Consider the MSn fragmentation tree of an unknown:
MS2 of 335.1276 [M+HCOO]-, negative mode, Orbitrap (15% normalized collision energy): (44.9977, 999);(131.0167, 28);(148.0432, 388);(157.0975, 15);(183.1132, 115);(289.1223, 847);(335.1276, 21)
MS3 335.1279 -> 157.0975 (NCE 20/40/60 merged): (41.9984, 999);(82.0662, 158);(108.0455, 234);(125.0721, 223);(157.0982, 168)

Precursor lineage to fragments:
C13H23N2O6S- -(C6H10O4S)-> C7H13N2O2-
{"formula": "C12H22N2O4S", "smiles": "COC1(CNC(=O)N2CCS(=O)(=O)CC2C)CCC1"}
